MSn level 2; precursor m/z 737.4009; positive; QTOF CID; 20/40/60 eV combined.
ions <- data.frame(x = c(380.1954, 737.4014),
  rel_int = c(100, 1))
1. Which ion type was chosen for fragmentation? [2M+Na]+
2. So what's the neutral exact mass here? 357.2052
3. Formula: C20H27N3O3
4. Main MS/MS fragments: 380.1954 C20H27N3NaO3+
